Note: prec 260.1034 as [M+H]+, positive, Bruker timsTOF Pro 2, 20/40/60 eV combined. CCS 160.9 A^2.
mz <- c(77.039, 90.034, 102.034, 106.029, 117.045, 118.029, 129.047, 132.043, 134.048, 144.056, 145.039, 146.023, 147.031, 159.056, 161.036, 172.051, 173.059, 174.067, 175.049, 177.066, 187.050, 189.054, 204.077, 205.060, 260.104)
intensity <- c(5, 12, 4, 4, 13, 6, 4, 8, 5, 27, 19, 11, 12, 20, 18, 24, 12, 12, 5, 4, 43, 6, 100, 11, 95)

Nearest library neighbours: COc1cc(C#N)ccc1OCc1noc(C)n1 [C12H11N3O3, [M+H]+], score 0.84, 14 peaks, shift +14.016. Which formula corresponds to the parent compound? C13H13N3O3. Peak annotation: 204.077 C10H10N3O2+, 187.050 C10H7N2O2+, 172.051 C9H6N3O+, 159.056 C9H7N2O+, 90.034 C6H4N+. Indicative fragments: 77.039 = phenyl. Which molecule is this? 4-[(5-ethyl-1,2,4-oxadiazol-3-yl)methoxy]-3-methoxybenzonitrile. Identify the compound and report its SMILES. CCc1nc(COc2ccc(C#N)cc2OC)no1.
